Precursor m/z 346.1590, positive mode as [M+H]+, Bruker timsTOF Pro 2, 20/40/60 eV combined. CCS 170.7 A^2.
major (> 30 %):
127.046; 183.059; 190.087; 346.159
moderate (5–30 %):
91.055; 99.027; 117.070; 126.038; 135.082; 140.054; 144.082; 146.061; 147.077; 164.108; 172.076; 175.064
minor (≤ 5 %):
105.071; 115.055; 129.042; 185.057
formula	C18H23N3O2S
smiles	COc1cccc2c1CCN(C(=O)NCCc1sc(C)nc1C)C2
